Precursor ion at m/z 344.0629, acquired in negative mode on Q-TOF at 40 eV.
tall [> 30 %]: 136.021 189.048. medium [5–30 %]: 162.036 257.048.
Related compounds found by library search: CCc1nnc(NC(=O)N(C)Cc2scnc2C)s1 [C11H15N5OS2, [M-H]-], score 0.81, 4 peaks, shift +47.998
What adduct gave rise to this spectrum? [M-H]-
Formulas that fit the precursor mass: C15H12FN5O2S (+1.7 ppm), C16H21Cl2NOS (-5.5 ppm), C17H15NO5S (+8.9 ppm); 93 CHNOPSFCl formulas within 10 ppm
Which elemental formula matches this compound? C15H12FN5O2S
Predicted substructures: amide, benzene ring, aryl fluoride
SMILES: CCc1nnc(NC(=O)c2ccc(=O)n(-c3ccc(F)cc3)n2)s1
